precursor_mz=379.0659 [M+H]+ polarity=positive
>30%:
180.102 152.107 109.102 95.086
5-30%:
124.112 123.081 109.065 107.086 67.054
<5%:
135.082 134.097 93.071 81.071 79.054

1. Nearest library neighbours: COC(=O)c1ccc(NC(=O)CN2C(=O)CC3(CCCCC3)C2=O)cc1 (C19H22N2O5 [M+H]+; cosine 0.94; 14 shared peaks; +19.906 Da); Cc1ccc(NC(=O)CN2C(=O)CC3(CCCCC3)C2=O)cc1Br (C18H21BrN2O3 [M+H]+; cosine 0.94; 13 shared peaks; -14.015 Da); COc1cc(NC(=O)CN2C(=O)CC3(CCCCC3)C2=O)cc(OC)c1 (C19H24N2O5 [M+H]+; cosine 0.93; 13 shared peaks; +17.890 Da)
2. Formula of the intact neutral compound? C17H19BrN2O3
3. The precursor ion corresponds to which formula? C17H20BrN2O3+
4. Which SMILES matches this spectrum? c1c(Br)cccc1NC(=O)CN1C(=O)CC2(CCCCC2)C1=O
5. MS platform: Bruker timsTOF Pro 2
6. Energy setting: 40 eV
7. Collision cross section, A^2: 187.0
